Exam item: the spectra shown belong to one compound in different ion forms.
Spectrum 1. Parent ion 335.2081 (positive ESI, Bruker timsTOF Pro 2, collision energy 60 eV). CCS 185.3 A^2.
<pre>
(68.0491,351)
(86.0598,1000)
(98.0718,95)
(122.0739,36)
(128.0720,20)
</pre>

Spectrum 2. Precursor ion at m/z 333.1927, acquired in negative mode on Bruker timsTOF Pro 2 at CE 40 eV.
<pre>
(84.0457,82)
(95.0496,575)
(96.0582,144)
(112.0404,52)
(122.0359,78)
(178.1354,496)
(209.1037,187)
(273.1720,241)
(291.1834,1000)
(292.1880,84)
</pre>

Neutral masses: 334.2008 from 335.2081 as [M+H]+, 334.2000 from 333.1927 as [M-H]-.
formula	C17H26N4O3
fragments	from the [M+H]+ precursor, 98.0718 C4H8N3+; 86.0598 C4H8NO+; 68.0491 C4H6N+
smiles	CC(=O)N1CC(O)CC1C(=O)Nc1cc(C)n(C2CCCCC2)n1
